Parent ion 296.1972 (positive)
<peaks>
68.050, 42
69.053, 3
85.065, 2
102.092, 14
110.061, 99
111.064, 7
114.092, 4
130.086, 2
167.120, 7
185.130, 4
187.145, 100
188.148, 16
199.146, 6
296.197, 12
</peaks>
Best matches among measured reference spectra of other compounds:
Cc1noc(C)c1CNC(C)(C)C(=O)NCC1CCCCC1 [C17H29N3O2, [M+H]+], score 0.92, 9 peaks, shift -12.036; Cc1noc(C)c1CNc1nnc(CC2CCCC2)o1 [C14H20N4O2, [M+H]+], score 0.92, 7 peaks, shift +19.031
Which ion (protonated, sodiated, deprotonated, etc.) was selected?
[M+H]+
Formula:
C15H25N3O3
What's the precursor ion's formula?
C15H26N3O3+
Annotation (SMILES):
Cc1noc(C)c1CN(C)C(C)C(=O)NCC1CCCO1
Instrument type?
Bruker timsTOF Pro 2
CE:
20/40/60 eV combined
CCS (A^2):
173.1
